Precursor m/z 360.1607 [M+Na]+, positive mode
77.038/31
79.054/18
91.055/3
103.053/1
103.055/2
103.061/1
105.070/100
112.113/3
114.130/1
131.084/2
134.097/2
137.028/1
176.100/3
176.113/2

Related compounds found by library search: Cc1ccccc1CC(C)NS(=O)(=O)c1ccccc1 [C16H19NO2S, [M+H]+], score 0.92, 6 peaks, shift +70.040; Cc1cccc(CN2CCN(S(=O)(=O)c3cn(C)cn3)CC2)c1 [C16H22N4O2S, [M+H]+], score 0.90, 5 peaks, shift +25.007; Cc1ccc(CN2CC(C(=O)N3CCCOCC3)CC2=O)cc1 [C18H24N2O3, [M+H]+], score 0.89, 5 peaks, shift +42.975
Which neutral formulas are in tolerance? C18H27NO3S (+0.9 ppm), C19H20FN5 (+3.6 ppm), C15H25F2NO5 (+4.2 ppm), C14H26F2N3O2P (-4.7 ppm), C10H24ClN9O2 (-7.9 ppm); 30 CHNOPSFCl formulas within 10 ppm
Give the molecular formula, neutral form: C18H27NO3S
Marker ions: 91.055 = benzyl/tropylium; 77.038 = phenyl
Write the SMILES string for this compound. Cc1ccccc1CS(=O)(=O)C(C)C(=O)N1CC(C)CC(C)C1
Which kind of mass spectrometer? Bruker timsTOF Pro 2
Energy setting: 60 eV
Collision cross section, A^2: 185.6
